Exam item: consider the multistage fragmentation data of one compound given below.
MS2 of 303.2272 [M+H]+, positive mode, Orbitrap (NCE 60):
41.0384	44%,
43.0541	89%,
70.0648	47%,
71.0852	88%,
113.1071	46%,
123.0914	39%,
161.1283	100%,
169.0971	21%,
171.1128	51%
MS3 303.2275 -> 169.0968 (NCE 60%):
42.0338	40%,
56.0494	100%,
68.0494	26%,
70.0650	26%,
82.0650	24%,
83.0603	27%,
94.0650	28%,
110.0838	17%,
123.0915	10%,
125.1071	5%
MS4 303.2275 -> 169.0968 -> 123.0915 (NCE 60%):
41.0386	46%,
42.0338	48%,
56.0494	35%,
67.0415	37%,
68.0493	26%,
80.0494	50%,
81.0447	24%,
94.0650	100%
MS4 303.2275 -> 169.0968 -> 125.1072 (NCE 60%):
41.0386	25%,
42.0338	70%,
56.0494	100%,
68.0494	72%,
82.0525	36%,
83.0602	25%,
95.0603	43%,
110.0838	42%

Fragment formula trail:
C15H31N2O4+ -(C7H18O2)-> C8H13N2O2+ -(CH2O2)-> C7H11N2+
C15H31N2O4+ -(C7H18O2)-> C8H13N2O2+ -(CO2)-> C7H13N2+
Formula: C15H30N2O4
Smiles: CCOC(=O)N1CCN(CC(O)COC(C)(C)CC)CC1
